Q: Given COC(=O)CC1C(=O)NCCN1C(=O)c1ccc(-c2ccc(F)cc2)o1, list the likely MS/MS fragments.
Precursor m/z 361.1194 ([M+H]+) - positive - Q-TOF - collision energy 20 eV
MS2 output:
- 30-100%: 189.035 / 232.078 / 329.094
- 5-30%: 287.083
- 0-5%: 123.056 / 167.046 / 301.099 / 361.120
Ion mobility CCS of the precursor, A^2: 182.9
